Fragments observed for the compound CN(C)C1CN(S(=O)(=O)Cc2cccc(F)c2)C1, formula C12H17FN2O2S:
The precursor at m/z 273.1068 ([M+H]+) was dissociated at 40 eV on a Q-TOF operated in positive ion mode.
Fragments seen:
**s, > 30 %** 109.045
**m, 5–30 %** 83.030
CCS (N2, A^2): 156.1
